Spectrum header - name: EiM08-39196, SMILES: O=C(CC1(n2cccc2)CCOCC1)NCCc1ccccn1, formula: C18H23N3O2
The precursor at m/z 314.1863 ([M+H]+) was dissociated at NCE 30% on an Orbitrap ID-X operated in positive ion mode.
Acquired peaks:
strong (>30%): 106.0651 [C7H8N+] 123.0917 [C7H11N2+] 149.0710 [C8H9N2O+] 247.1444 [C14H19N2O2+] 314.1867 [C18H24N3O2+]
medium (5-30%): 125.0597 [C7H9O2+] 150.0914 [C9H12NO+] 192.1021 [C11H14NO2+] 217.1339 [C13H17N2O+] 229.1339 [C14H17N2O+] 296.1762 [C18H22N3O+]
weak (<5%): 68.0494 [C4H6N+] 107.0492 [C7H7O+] 165.1025 [C9H13N2O+]
